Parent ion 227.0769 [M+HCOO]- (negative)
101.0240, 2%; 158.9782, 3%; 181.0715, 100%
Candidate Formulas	C6H14O6 (-1.9 ppm), C5H9F3N4 (+4.2 ppm)
Formula	C6H14O6
Class	Organooxygen compounds / Carbohydrates and carbohydrate conjugates
Np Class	Carbohydrates; Saccharides
Smiles	OCC(O)C(O)C(O)C(O)CO
Instrument	Orbitrap ID-X
Collision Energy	NCE 15%
